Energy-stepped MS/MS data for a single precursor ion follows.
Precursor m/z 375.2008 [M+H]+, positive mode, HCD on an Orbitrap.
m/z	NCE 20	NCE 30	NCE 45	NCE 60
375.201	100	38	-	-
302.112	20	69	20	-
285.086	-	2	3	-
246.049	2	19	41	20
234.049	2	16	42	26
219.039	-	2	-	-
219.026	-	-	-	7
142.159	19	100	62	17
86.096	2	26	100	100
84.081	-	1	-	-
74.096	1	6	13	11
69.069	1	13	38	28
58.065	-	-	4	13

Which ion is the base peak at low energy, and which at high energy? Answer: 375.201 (C20H28FN4S+) and 86.096 (C5H12N+), respectively.
- Predicted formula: C20H27FN4S
- SMILES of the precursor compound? c12ccc(F)cc1c(NC(C)CCCN(CC)CC)c(C#N)c(SC)n2
